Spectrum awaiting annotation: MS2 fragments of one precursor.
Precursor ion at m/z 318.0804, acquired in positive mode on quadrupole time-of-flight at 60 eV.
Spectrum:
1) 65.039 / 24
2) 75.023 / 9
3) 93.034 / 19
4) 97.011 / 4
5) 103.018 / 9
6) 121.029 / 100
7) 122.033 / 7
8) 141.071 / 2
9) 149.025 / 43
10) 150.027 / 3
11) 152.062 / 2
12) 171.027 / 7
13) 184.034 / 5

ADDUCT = [M+H]+
FORMULA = C16H15NO4S
SMILES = O=C(O)c1cccc(C(=O)N2CCOC(c3ccsc3)C2)c1
